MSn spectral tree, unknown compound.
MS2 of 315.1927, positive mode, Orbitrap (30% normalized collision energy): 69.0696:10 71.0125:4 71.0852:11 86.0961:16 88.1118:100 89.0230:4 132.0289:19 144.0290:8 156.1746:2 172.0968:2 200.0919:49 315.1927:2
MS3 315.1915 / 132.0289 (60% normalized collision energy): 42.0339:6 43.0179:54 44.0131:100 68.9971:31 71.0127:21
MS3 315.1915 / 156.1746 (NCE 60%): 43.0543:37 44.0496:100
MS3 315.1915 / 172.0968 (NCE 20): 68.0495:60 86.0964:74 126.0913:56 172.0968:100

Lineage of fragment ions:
C15H27N2O5+, minus C11H21NO gives C4H6NO4+
C15H27N2O5+, minus C5H5NO5 gives C10H22N+
C15H27N2O5+, minus C7H13NO2 gives C8H14NO3+
Which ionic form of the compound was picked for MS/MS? [M+H]+
Predicted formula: C15H26N2O5
What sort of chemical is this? Carboxylic acids and derivatives / Amino acids, peptides, and analogues
What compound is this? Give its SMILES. CC(C)CCNC(=O)C(CC(C)C)NC(=O)C1OC1C(=O)O
Proper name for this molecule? e-64c
